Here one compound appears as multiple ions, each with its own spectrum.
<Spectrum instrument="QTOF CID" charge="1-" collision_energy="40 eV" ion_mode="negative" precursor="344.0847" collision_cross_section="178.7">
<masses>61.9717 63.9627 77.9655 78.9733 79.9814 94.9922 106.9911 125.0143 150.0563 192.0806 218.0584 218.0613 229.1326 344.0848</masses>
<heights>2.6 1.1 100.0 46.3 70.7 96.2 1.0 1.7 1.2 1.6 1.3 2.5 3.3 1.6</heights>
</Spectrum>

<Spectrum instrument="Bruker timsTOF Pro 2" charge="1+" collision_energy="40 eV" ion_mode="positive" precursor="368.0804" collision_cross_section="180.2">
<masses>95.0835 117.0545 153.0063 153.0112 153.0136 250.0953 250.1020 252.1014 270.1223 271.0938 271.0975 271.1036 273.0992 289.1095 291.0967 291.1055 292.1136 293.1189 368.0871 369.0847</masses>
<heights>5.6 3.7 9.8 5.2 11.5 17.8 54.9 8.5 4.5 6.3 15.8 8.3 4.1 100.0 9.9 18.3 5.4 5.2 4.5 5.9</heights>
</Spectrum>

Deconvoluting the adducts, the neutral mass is 345.0920 from 344.0847 as [M-H]-, 345.0912 from 368.0804 as [M+Na]+.
{"formula": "C14H20ClN3O3S", "fragments": "from the [M-H]- precursor, 229.1326 C14H17N2O-, 94.9922 H3N2O2S-, 79.9814 H2NO2S-, 78.9733 HNO2S-, 77.9655 NO2S-", "smiles": "C(=O)(c1ccc(C)cc1Cl)N1CCCCC1CNS(N)(=O)=O"}
